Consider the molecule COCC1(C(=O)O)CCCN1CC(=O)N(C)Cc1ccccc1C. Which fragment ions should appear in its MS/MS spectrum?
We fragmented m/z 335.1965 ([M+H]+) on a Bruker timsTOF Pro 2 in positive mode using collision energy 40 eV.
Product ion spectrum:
82.065 102
94.065 24
96.081 326
98.060 32
105.070 386
110.061 35
113.084 35
114.092 999
126.092 456
140.071 49
142.087 27
144.103 158
172.097 565
289.191 54
CCS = 176.7
